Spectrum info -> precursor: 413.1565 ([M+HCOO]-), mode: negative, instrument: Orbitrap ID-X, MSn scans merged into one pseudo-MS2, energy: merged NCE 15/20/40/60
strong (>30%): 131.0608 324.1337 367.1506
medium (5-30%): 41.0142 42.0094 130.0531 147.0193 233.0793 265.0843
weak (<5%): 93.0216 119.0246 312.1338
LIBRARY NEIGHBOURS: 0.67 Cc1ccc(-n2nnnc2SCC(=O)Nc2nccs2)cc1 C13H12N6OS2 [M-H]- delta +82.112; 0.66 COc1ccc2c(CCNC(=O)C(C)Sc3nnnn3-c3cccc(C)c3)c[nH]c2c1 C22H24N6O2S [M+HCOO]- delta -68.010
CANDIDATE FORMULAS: C12H25ClN6O5 (+2.2 ppm), C18H20N6O3 (-3.8 ppm), C16H27F3N2S2 (+4.1 ppm); 42 CHNOPSFCl formulas within 5 ppm
FORMULA: C18H20N6O3
GROUPS: amide, methoxy, benzene ring, pyridine
SMILES: COCCOc1cc(C(=O)NCc2nnnn2-c2ccc(C)cc2)ccn1
